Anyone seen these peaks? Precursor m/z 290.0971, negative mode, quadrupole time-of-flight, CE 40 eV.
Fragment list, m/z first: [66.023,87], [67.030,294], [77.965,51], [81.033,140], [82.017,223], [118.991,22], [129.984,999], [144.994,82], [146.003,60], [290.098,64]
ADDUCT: [M-H]-
FRAGMENTS: 146.003 C3H4N3O2S-; 144.994 C3H3N3O2S-; 129.984 C3H2N2O2S-; 67.030 C3H3N2-; 66.023 C3H2N2-
FORMULA: C14H17N3O2S
GROUPS: sulfonamide; benzene ring; pyrazole
SMILES: Cc1cc(C)c2c(c1)CCC2NS(=O)(=O)c1cn[nH]c1
